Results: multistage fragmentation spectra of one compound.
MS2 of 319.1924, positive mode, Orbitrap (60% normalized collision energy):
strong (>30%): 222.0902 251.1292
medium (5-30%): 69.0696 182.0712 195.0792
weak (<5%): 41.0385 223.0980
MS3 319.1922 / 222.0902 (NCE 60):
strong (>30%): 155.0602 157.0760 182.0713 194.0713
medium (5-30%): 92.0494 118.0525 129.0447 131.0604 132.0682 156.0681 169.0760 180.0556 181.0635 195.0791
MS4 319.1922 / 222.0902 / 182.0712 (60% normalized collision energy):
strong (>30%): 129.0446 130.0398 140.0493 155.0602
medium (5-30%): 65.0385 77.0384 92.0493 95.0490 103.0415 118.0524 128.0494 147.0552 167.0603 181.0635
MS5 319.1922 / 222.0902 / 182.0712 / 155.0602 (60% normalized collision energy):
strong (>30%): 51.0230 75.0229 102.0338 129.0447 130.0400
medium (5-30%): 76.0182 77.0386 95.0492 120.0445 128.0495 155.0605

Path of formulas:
C20H23N4+, minus C7H13 gives C13H10N4+, minus C2H2N gives C11H8N3+, minus CHN gives C10H7N2+
1. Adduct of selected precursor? [M+H]+
2. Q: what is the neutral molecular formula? C20H22N4
3. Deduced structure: CCCc1cc(NC2CCCC2)n2c(nc3ccccc32)c1C#N
